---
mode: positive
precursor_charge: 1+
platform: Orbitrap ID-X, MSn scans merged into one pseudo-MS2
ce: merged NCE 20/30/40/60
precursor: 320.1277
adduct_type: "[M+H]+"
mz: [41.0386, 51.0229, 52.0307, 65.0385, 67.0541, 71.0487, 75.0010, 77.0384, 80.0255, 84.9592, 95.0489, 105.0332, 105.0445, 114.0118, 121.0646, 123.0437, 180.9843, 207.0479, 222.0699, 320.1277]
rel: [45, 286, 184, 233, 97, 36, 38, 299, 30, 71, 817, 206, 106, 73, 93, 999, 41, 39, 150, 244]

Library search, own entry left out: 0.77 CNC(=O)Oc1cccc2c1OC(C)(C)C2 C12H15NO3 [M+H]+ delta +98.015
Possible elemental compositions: C20H17NO3 (-1.3 ppm), C10H23F2N3O2S2 (+1.4 ppm), C9H19F2N3O7 (+4.1 ppm); 25 CHNOPSFCl formulas within 5 ppm
Top-ranked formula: C20H17NO3
For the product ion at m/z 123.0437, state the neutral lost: C13H11NO
Functional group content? amide, methoxy, benzene ring
Which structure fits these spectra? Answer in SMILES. COc1ccccc1Oc1ccc(NC(=O)c2ccccc2)cc1
